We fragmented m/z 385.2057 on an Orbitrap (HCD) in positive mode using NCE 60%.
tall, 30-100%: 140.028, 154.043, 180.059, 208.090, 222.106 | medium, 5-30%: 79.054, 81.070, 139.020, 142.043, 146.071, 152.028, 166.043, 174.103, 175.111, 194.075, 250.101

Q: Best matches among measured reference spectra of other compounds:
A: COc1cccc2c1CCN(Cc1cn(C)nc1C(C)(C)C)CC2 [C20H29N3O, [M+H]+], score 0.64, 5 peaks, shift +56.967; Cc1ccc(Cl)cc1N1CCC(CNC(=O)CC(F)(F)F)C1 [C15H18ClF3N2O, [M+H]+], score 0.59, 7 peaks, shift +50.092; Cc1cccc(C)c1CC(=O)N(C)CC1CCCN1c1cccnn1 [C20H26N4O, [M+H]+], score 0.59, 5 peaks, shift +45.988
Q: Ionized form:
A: [M+H]+
Q: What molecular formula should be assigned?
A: C21H28N4OS
Q: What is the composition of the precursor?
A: C21H29N4OS+
Q: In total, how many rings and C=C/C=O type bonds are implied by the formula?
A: 10
Q: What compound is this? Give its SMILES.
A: CCc1cccc(C)c1NC(=O)CSc1nccnc1N1CCCC(C)C1
